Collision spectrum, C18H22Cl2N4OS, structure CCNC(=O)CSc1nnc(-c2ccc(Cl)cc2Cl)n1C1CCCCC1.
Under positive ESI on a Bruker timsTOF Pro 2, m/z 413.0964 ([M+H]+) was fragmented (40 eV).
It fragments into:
strong (>30%): 257.966 [C9H6Cl2N3S+] 285.961 [C10H6Cl2N3OS+]
medium (5-30%): 198.983 213.993 [C8H6Cl2N3+] 228.938 [C8H3Cl2N2S+] 313.008 [C12H11Cl2N4S+]
